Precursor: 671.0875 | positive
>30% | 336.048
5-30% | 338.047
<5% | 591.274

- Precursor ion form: [2M+H]+
- Neutral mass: 335.0398
- Molecular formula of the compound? C14H13N3O3S2
- MS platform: Bruker timsTOF Pro 2
- CE: 20 eV
- CCS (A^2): 226.5
